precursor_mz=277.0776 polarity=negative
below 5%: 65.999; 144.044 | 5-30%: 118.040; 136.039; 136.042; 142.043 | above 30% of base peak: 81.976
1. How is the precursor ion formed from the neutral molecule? [M-H]-
2. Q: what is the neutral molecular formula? C12H14N4O2S
3. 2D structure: CCOC(=O)c1nc(CNc2cnccn2)sc1C
4. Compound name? ethyl 5-methyl-2-{[(pyrazin-2-yl)amino]methyl}-1,3-thiazole-4-carboxylate
5. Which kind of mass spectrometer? Bruker timsTOF Pro 2
6. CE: 60 eV
7. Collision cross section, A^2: 169.2
